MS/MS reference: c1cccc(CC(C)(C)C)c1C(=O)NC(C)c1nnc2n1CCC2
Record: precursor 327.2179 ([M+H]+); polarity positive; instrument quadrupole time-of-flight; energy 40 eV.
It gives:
157.102 100 C12H13+
175.113 62 C12H15O+
142.079 54 C11H10+
110.072 32 C5H8N3+
129.071 17 C10H9+
327.219 14 C19H27N4O+
136.088 12 C7H10N3+
151.099 7 C7H11N4+
